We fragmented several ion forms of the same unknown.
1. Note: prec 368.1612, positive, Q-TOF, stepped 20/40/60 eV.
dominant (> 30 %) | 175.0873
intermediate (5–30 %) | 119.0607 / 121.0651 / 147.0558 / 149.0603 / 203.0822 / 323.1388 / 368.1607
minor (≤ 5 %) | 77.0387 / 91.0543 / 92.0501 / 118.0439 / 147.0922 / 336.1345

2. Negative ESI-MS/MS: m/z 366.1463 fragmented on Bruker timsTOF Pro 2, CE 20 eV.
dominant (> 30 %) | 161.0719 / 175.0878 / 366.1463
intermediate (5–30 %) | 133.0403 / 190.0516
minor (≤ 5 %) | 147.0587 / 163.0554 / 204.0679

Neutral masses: 367.1539 from 368.1612 as [M+H]+, 367.1536 from 366.1463 as [M-H]-.
- Elemental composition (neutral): C20H21N3O4
- Fragment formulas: from the [M-H]- precursor, 204.0679 C11H10NO3-, 190.0516 C10H8NO3-, 175.0878 C10H11N2O-, 161.0719 C9H9N2O-, 133.0403 C7H5N2O-
- What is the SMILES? CCn1c(=O)n(CC(=O)NCc2ccc(C(=O)OC)cc2)c2ccccc21
